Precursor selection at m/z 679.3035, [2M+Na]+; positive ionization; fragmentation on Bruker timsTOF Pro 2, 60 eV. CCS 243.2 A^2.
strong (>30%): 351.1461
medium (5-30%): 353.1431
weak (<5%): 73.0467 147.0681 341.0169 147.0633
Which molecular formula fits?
C14H24N4O3S
Inferred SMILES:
CC(C)CCN(C(=O)CCn1cc(S(N)(=O)=O)cn1)C1CC1
